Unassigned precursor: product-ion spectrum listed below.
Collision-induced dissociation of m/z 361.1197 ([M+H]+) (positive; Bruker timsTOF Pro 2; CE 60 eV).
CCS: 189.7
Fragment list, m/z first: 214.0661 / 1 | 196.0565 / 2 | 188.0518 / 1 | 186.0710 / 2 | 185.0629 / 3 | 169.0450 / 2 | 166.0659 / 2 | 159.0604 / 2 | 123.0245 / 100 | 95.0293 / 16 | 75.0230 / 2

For [M+H]+ the neutral molecule weighs 361.1197 - 1.0073 = 360.1124.
There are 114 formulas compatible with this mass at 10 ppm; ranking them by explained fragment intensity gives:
C18H17FN2O5 +0.8 ppm, 100%
C14H16N8O2S +2.0 ppm, 100%
C19H13FN6O -3.0 ppm, 100%
Fragment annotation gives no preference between C18H17FN2O5 and C14H16N8O2S; C18H17FN2O5 is the formula (+0.8 ppm, RDBE 11).
Can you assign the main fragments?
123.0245 C7H4FO+, loss of C11H14N2O4
95.0293 C6H4F+, loss of C12H14N2O5
What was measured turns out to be COC(=O)C(O)CNC(=O)c1cccc(NC(=O)c2ccc(F)cc2)c1, i.e. C18H17FN2O5.
